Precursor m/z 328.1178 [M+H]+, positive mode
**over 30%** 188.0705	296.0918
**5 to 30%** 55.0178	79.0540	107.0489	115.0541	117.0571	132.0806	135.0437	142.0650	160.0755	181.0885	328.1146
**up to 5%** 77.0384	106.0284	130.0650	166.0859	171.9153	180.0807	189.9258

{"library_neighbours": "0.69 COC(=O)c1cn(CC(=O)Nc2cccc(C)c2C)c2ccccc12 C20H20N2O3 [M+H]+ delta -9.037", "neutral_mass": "327.1107", "formula": "C18H17NO5", "name": "methyl 3-[(2,3-dihydro-1,4-benzodioxin-2-ylcarbonyl)amino]-4-methylbenzoate", "smiles": "COC(=O)c1ccc(C)c(NC(=O)C2COc3ccccc3O2)c1", "instrument": "Orbitrap ID-X, MSn scans merged into one pseudo-MS2", "collision_energy": "NCE 15/20/40/60 merged"}
